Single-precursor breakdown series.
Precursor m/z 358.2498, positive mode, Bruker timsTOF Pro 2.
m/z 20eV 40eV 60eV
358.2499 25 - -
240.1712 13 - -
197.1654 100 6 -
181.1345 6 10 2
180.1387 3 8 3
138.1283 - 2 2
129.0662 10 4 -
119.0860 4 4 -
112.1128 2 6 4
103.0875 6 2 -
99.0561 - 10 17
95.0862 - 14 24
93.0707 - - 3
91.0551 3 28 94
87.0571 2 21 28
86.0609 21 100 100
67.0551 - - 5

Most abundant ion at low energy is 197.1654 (C11H21N2O+); at high energy it is 86.0609 (C4H8NO+).
{"adduct": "[M+H]+", "fragments": "240.1712 C12H22N3O2+, 197.1654 C11H21N2O+, 99.0561 C4H7N2O+, 95.0862 C7H11+, 91.0551 C7H7+, 87.0571 C3H7N2O+, 86.0609 C4H8NO+", "formula": "C21H31N3O2", "smiles": "CCC(NC(=O)N1CCN(C(C)=O)C2(CCCCC2)C1)c1ccccc1", "name": "1-acetyl-N-[(1S)-1-phenylpropyl]-1,4-diazaspiro[5.5]undecane-4-carboxamide"}
